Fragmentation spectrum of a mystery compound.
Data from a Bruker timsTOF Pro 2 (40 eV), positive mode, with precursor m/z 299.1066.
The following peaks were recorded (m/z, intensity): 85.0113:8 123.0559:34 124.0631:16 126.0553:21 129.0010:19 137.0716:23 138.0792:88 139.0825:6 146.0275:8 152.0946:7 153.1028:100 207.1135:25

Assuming [M+H]+, subtracting the adduct gives 299.1066 - 1.0073 = 298.0993 Da for the neutral.
43 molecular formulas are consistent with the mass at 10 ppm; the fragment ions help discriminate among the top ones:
C12H16FN4O2P -0.6 ppm, 91%
C13H18N2O4S +2.0 ppm, 98%
C8H13F3N6O3 -2.7 ppm, 93%
C13H18N2O4S explains the most fragment signal, so it is taken as the formula (+2.0 ppm, 6 rings plus double bonds).
Taking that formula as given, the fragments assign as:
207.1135 C11H15N2O2+, loss of C2H4O2S
153.1028 C8H13N2O+, loss of C5H6O3S
146.0275 C5H8NO2S+, loss of C8H11NO2
138.0792 C7H10N2O+, loss of C6H9O3S
137.0716 C7H9N2O+, loss of C6H10O3S
129.0010 C5H5O2S+, loss of C8H14N2O2
123.0559 C6H7N2O+, loss of C7H12O3S
Confirmed: CCN(C(=O)C1CCS(=O)(=O)C1)c1ccc(OC)nc1 (C13H18N2O4S).
Heads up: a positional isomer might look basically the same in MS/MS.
